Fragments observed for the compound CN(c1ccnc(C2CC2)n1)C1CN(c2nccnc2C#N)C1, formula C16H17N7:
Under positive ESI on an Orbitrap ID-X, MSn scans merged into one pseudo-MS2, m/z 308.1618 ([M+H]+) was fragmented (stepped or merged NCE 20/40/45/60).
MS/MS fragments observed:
n,mass,norm. int.
1,41.0386,146
2,42.0338,81
3,68.0494,476
4,80.0493,43
5,135.0916,1000
6,150.1025,34
7,159.0665,92
8,176.1182,892
9,308.1620,215
